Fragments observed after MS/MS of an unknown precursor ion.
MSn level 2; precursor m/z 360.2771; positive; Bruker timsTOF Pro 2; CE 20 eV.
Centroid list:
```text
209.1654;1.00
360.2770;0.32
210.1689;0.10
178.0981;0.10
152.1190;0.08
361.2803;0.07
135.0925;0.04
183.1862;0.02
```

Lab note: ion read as [M+H]+, so M = 360.2771 - 1.0073 = 359.2698 Da.
10 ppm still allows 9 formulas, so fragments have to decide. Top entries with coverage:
C17H34FN5O2 +0.5 ppm, 79%
C18H38N3O2P -0.9 ppm, 81%
C19H38ClN3O -1.4 ppm, 2%
C20H33N5O +3.7 ppm, 88%
C17H37N5OS -5.7 ppm, 79%
The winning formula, C20H33N5O, shows a +3.7 ppm deviation and RDBE 7.
Given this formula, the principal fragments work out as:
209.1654 C12H21N2O+, loss of C8H13N3
178.0981 C9H12N3O+, loss of C11H22N2
152.1190 C8H14N3+, loss of C12H20N2O
135.0925 C8H11N2+, loss of C12H23N3O
The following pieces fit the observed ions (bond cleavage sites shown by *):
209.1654 *C(=O)NC1CCN(C2CCCCC2)CC1
178.0981 *C(=O)NCc1cccnc1N(C)C
152.1190 *NCc1cccnc1N(C)C
135.0925 *Cc1cccnc1N(C)C
This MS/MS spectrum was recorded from CN(C)c1ncccc1CNC(=O)NC1CCN(C2CCCCC2)CC1, which has the formula C20H33N5O.
Other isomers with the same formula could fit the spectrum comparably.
